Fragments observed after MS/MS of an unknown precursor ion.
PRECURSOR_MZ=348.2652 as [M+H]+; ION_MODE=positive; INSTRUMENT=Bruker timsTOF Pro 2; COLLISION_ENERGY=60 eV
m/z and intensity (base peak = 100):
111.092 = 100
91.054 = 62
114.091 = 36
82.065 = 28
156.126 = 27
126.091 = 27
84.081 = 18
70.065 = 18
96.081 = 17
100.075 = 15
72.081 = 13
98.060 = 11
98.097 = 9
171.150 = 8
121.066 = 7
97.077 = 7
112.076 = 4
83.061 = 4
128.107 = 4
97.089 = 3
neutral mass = 347.2573
precursor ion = C20H34N3O2+
fragments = 156.126 C8H16N2O+, 114.091 C6H12NO+, 111.092 C6H11N2+, 91.054 C7H7+, 82.065 C5H8N+
diagnostic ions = 91.054 = benzyl/tropylium
formula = C20H33N3O2
rdbe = 6
groups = amide, alcohol, tertiary amine, benzene ring, piperazine
smiles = CCC(CNC(=O)CN1CCN(CC(C)O)C(C)C1)c1ccccc1
